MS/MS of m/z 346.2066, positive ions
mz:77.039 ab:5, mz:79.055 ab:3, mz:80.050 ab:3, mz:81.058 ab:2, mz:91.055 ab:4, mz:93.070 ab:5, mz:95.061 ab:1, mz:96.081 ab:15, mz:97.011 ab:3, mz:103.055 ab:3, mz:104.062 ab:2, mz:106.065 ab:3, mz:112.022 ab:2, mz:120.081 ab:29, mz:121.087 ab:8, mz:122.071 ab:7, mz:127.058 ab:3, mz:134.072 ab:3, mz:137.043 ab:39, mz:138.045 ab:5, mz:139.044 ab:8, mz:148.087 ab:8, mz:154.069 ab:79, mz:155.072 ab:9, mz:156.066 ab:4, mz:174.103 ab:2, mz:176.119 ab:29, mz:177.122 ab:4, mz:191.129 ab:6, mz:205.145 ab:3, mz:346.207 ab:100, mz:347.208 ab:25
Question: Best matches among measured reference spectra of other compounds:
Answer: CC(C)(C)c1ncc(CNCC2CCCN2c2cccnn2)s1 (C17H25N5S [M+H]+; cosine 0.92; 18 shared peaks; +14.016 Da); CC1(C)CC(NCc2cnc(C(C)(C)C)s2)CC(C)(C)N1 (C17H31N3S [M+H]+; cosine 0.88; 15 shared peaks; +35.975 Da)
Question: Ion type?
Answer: [M+H]+
Question: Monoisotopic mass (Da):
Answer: 345.1987
Question: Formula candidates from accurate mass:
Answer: C18H27N5S (+1.8 ppm), C17H29ClFN3O (+2.9 ppm), C15H25F2N5O2 (+4.9 ppm), C15H23N9O (-9.4 ppm); 24 CHNOPSFCl formulas within 10 ppm
Question: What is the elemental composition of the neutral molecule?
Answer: C18H27N5S
Question: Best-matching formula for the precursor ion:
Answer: C18H28N5S+
Question: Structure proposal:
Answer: Cc1ccc(N2CCCC(NCc3cnc(C(C)(C)C)s3)C2)nn1
Question: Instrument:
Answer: Bruker timsTOF Pro 2
Question: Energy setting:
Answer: 20/40/60 eV combined
Question: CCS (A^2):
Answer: 183.6
